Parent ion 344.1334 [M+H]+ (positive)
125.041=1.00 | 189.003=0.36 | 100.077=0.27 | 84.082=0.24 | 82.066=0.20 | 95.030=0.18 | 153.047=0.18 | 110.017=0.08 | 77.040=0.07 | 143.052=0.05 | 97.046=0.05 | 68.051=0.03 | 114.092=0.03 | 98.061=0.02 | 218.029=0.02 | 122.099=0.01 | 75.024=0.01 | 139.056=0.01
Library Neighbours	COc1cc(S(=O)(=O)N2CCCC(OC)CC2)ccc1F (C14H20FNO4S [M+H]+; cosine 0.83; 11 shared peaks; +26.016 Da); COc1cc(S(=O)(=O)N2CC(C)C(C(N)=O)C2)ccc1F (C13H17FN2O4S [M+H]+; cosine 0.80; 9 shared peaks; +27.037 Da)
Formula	C16H22FNO4S
Fragments	189.003 C7H6FO3S+, 100.077 C5H10NO+, 95.030 C6H4F+, 84.082 C5H10N+, 82.066 C5H8N+
Smiles	COc1cc(S(=O)(=O)N2CCC(OCC3CC3)CC2)ccc1F
Instrument	Bruker timsTOF Pro 2
Collision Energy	40 eV
Ccs	178.2
